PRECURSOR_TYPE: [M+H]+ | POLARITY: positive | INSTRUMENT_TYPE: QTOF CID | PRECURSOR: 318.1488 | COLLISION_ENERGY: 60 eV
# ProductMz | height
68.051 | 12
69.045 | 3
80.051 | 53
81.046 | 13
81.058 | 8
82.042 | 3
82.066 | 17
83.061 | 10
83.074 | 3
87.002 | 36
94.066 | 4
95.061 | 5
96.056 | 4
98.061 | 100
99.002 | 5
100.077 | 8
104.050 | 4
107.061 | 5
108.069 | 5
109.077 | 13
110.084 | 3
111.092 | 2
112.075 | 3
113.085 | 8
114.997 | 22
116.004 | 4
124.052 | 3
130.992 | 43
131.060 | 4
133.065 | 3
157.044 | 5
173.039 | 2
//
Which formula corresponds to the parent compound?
C13H23N3O4S
Give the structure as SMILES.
COCC1CC(OC)CN1S(=O)(=O)c1cn(C(C)C)cn1
